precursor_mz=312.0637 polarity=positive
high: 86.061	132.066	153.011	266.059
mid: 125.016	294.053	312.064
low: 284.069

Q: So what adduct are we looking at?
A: [M+H]+
Q: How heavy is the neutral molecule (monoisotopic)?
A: 311.0561
Q: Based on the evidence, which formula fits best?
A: C14H14ClNO5
Q: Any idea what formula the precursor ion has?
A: C14H15ClNO5+
Q: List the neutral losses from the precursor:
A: CH2O2 (formic acid (or H2O + CO)) to 266.059
Q: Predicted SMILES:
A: O=C(O)C1COCCN1C(=O)C1Cc2cc(Cl)ccc2O1
Q: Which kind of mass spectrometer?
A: Bruker timsTOF Pro 2
Q: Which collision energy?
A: 20 eV
Q: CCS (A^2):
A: 167.2
